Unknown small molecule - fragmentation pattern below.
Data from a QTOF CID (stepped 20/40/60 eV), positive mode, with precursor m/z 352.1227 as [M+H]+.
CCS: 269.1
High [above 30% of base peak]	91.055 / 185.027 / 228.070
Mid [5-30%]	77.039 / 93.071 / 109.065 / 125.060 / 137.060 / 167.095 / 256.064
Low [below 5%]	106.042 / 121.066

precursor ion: C17H22NO5S+
fragments: 228.070 C10H14NO3S+, 185.027 C8H9O3S+, 93.071 C7H9+, 91.055 C7H7+, 77.039 C6H5+
diagnostic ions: 77.039 = phenyl
formula: C17H21NO5S
rdbe: 8
groups: methoxy; sulfonamide; benzene ring; morpholine; furan
smiles: COc1ccc(C)cc1S(=O)(=O)N1CCOCC1c1ccc(C)o1
